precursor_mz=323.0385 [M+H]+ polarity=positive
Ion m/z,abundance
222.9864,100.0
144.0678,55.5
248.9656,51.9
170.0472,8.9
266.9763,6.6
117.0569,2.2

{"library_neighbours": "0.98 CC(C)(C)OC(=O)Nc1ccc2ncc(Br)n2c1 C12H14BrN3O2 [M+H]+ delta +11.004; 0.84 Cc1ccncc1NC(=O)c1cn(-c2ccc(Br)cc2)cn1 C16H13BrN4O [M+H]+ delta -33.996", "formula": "C14H15BrN2O2", "fragments": "266.9763 C10H8BrN2O2+, 248.9656 C10H6BrN2O+, 222.9864 C9H8BrN2+, 170.0472 C10H6N2O+, 144.0678 C9H8N2+", "smiles": "CC(C)(C)OC(=O)Nc1cnc2ccc(Br)cc2c1", "instrument": "Orbitrap ID-X", "collision_energy": "NCE 60%"}
